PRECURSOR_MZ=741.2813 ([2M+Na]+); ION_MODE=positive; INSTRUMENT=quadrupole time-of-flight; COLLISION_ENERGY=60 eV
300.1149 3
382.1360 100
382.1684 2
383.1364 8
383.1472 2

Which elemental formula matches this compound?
C16H20F3N3O3
Which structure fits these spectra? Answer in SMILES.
CC(=O)Nc1ccc(F)c(C(=O)N2CCN(CC(F)(F)CO)CC2)c1
